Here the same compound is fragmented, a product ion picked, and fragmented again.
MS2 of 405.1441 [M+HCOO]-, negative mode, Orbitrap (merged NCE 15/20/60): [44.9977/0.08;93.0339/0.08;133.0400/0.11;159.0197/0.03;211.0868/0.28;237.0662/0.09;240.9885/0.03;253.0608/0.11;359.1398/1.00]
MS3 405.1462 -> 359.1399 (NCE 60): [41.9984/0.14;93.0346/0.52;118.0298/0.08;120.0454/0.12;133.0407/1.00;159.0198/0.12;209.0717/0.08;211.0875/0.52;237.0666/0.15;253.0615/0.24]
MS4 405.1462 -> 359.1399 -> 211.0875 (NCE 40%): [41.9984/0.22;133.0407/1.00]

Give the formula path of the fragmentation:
C23H21N2O5- -(CH2O2)-> C22H19N2O3- -(C9H8O2)-> C13H11N2O-
formula	C22H20N2O3
smiles	CCOc1ccccc1C(=O)Nc1cccc(NC(=O)c2ccccc2)c1
